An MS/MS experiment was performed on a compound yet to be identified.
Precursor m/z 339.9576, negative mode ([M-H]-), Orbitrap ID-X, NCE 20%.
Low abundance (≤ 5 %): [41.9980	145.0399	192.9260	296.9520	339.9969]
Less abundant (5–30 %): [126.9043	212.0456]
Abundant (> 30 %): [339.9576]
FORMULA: C11H8IN3O2
SMILES: O=C(Nc1[nH]c(=O)ncc1I)c1ccccc1
